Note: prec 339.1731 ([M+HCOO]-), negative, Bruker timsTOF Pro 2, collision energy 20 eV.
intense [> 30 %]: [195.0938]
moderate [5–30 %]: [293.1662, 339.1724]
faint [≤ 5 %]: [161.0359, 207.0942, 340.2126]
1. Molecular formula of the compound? C16H23FN2O2
2. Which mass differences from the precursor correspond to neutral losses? CH2O2 (formic acid from the adduct) to 293.1662
3. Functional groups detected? alcohol; urea; benzene ring; aryl fluoride
4. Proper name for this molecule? 1-[3-(3-fluorophenyl)propyl]-3-[2-(1-hydroxycyclobutyl)ethyl]urea
5. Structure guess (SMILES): O=C(NCCCc1cccc(F)c1)NCCC1(O)CCC1
